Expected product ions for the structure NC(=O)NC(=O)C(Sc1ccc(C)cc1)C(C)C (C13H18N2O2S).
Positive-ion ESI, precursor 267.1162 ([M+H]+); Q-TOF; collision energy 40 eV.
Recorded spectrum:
# Product m/z	intensity
179.0896	0.119
177.0738	0.123
137.0426	0.391
125.0429	0.047
123.0270	1.000
91.0539	0.039
87.0264	0.109
79.0540	0.057
